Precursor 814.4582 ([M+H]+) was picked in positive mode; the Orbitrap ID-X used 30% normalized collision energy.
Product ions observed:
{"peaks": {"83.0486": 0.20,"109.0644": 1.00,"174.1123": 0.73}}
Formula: C41H67NO15
Fragments: 174.1123 C8H16NO3+; 109.0644 C7H9O+; 83.0486 C5H7O+
Class: Organic oxygen compounds > Organooxygen compounds > Carbohydrates and carbohydrate conjugates
Name: Midecamycin
Smiles: CCC(=O)OC1CC(=O)OC(C)CC=CC=CC(O)C(C)CC(CC=O)C(OC2OC(C)C(OC3CC(C)(O)C(OC(=O)CC)C(C)O3)C(N(C)C)C2O)C1OC
Reported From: Streptomyces mycarofaciens, Streptomyces fradiae
